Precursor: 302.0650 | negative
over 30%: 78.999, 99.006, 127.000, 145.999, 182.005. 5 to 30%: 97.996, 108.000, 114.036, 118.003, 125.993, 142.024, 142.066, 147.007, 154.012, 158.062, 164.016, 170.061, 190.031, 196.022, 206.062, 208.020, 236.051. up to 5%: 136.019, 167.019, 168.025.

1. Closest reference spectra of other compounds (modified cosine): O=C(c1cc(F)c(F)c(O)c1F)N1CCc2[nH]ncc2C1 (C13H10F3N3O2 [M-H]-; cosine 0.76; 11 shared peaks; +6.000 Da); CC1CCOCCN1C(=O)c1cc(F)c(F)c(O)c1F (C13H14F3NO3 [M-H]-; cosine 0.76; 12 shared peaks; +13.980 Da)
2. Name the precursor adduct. [M-H]-
3. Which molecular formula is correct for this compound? C13H12F3NO4
4. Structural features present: carboxylic acid; amide; phenol; benzene ring; piperidine; aryl fluoride
5. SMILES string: O=C(O)C1CCCCN1C(=O)c1cc(F)c(F)c(O)c1F
6. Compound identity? 1-(2,4,5-trifluoro-3-hydroxybenzoyl)piperidine-2-carboxylic acid
7. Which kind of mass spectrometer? Bruker timsTOF Pro 2
8. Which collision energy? 60 eV
9. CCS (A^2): 161.0
